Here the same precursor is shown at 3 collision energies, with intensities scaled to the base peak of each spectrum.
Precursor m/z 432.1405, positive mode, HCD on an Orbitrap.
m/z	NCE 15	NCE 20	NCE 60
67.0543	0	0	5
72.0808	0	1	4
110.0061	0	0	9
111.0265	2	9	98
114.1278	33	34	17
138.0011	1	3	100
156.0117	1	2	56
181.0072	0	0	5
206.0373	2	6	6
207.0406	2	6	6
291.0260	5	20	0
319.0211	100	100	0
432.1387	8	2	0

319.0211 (C14H11N2O3S2+) rules the low-energy spectrum, and 138.0011 (C6H4NOS+) rules the high-energy one.
Q: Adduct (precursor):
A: [M]+
Q: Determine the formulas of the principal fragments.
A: 319.0211 C14H11N2O3S2+; 156.0117 C6H6NO2S+; 138.0011 C6H4NOS+; 114.1278 C7H16N+; 111.0265 C6H7S+
Q: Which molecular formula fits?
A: C21H26N3O3S2+
Q: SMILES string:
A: C1CCN(C(=O)C[N+]2=C3C=CSC3C(=O)N(CCc3cccs3)C2=O)C(CC)C1
